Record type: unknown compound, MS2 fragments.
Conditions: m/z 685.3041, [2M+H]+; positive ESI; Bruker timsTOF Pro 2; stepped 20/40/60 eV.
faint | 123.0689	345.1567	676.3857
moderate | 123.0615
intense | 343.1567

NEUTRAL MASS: 342.1492
PRECURSOR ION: C36H39F2N8O4+
FRAGMENTS: 343.1567 C18H20FN4O2+
FORMULA: C18H19FN4O2
RDBE: 11
GROUPS: amide, lactam, benzene ring, pyridine, piperazine, aryl fluoride
SMILES: Cc1ccc(CNC(=O)c2cc(N3CCNC(=O)C3)ccn2)cc1F
